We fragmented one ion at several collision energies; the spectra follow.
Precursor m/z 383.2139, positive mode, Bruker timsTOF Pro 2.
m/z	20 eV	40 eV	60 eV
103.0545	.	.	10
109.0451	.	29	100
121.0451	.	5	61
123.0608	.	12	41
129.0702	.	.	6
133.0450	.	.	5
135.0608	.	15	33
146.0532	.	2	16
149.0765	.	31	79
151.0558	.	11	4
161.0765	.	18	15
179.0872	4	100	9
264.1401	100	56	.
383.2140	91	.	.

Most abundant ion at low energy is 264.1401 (C15H19FNO2+); at high energy it is 109.0451 (C7H6F+).
ADDUCT: [M+H]+
FORMULA: C23H27FN2O2
SMILES: CC(CNC(=O)C1(c2ccc(F)cc2)CCOCC1)N1CCc2ccccc21
